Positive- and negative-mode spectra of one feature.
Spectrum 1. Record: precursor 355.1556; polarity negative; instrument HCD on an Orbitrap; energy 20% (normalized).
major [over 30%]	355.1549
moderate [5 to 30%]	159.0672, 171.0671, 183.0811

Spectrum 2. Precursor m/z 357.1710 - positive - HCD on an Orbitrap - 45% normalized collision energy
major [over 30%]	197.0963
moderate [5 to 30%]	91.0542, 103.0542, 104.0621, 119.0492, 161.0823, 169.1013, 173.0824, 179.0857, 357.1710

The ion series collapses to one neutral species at 356.1629 from 355.1556 as [M-H]-; 356.1637 from 357.1710 as [M+H]+.
formula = C22H20N4O
fragments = from the [M+H]+ precursor, 197.0963 C14H13O+, 179.0857 C14H11+, 161.0823 C8H9N4+, 119.0492 C8H7O+, 91.0542 C7H7+
class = Benzene and substituted derivatives / Diphenylethers
smiles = Nc1ccc2ncnc(NCCc3ccc(Oc4ccccc4)cc3)c2c1
